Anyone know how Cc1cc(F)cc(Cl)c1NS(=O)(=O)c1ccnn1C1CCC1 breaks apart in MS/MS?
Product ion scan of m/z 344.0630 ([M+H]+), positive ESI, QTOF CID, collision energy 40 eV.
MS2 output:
159.025 100
124.056 11 C7H7FN+
158.017 8 C7H6ClFN+
94.053 7 C5H6N2+
172.033 7
171.025 3
